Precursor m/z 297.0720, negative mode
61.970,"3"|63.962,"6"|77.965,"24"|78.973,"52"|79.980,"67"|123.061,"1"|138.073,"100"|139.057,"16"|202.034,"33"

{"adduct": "[M-H]-", "formula": "C13H15FN2O3S", "groups": "sulfonamide, benzene ring, aryl fluoride", "smiles": "Cc1cc(S(=O)(=O)NCCc2cnoc2)cc(C)c1F", "name": "4-fluoro-3,5-dimethyl-N-[2-(1,2-oxazol-4-yl)ethyl]benzene-1-sulfonamide", "instrument": "Bruker timsTOF Pro 2", "collision_energy": "60 eV", "ccs": "162.8"}
